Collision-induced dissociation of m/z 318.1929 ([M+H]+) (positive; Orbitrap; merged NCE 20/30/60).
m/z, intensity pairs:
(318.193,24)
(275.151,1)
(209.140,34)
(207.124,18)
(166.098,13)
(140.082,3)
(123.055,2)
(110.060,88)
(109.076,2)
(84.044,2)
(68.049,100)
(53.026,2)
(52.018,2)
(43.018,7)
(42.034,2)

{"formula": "C16H23N5O2", "smiles": "c1c(C)nc(N2CCN(Cc3c(C)noc3C)CC2)nc1OC"}
